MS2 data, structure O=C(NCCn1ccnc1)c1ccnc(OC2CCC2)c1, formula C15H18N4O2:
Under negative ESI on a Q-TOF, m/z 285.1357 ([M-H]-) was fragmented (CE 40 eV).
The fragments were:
67.0312(1.00);
93.0225(0.21);
148.0766(0.15)
CCS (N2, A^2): 177.7
